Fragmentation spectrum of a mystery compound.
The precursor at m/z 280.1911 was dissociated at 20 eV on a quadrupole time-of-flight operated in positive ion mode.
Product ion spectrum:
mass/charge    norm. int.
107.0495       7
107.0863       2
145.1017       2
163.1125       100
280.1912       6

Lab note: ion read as [M+H]+, so M = 280.1911 - 1.0073 = 279.1838 Da.
Accurate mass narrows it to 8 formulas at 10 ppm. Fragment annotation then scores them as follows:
C16H25NO3 +1.4 ppm, 100%
C10H26N5O2P +5.1 ppm, 92%
C9H22FN7O2 +6.9 ppm, 92%
Fragment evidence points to C16H25NO3; deviation +1.4 ppm, 5 rings plus double bonds.
Key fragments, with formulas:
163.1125 C11H15O+, loss of C5H11NO2
107.0495 C7H7O+, loss of C9H19NO2
Final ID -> c1cc(CNC(C(=O)O)C(C)C)cc(OCC(C)C)c1 | C16H25NO3
